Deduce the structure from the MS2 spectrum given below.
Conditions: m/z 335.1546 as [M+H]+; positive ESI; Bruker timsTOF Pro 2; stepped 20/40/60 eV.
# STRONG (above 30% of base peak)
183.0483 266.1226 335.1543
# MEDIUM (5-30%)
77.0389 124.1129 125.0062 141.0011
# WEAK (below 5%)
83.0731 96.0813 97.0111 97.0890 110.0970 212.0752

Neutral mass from [M+H]+: 335.1546 - 1.0073 = 334.1473 Da.
Elemental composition C16H22N4O2S (+2.9 ppm, RDBE 8), picked from 52 formulas within 10 ppm.
Major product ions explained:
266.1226 C14H20NO2S+, loss of C2H3N3
212.0752 C10H14NO2S+, loss of C6H9N3
183.0483 C9H11O2S+, loss of C7H12N4
141.0011 C6H5O2S+, loss of C10H18N4
125.0062 C6H5OS+, loss of C10H18N4O
124.1129 C8H14N+, loss of C8H9N3O2S
96.0813 C6H10N+, loss of C10H13N3O2S
77.0389 C6H5+, loss of C10H18N4O2S; phenyl
Record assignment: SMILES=O=S(=O)(CCCN1CCCC1Cn1cncn1)c1ccccc1; formula=C16H22N4O2S
